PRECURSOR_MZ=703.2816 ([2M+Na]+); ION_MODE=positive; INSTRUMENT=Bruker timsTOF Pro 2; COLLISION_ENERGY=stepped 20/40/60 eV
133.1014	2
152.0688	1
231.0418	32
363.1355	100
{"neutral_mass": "340.1457", "formula": "C16H24N2O4S", "rdbe": "6", "smiles": "Cc1cccc(C(C)(C)NS(=O)(=O)N2CCC(C(=O)O)CC2)c1"}
